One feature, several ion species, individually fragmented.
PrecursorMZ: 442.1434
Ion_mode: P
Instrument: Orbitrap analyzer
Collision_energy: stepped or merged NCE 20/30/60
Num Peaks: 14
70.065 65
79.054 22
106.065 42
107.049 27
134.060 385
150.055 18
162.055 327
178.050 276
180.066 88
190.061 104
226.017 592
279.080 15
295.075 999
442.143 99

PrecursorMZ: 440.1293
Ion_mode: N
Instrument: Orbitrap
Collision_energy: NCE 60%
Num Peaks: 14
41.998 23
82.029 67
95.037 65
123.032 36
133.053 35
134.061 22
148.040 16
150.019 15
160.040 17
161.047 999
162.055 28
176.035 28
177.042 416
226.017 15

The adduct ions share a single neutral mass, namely 441.1361 from 442.1434 as [M+H]+, 441.1366 from 440.1293 as [M-H]-.
{"formula": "C22H23N3O5S", "fragments": "from the [M-H]- precursor, 161.047 C9H7NO2-, 133.053 C8H7NO-, 95.037 C5H5NO-, 82.029 C4H4NO-", "name": "7-{[2-(2,3-DIHYDRO-1H-INDOLE-1-CARBONYL)PYRROLIDIN-1-YL]SULFONYL}-6-METHYL-3,4-DIHYDRO-2H-1,4-BENZOXAZIN-3-ONE", "smiles": "Cc1cc2c(cc1S(=O)(=O)N1CCCC1C(=O)N1CCc3ccccc31)OCC(=O)N2"}
